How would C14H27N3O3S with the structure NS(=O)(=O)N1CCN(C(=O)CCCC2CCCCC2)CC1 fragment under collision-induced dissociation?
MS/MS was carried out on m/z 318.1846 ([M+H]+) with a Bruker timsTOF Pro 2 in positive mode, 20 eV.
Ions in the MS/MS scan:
above 30% of base peak	87.092 [C4H11N2+]	135.118 [C10H15+]	166.065	239.213 [C14H27N2O+]	318.186 [C14H28N3O3S+]
5-30%	149.039	219.147
below 5%	93.071 [C7H9+]	107.086 [C8H11+]	153.129 [C10H17O+]	168.061	170.154 [C10H20NO+]
